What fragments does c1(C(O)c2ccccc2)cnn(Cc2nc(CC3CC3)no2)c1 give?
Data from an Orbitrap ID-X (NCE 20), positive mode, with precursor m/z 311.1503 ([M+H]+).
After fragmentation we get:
   Ion m/z  Abundance
   293.140        100
   187.087         43
   239.093         36
    55.054         13
   236.118          5
   171.092          4
   157.076          4
   311.150          3
   109.076          3
   197.071          3
   170.084          2
    82.065          2
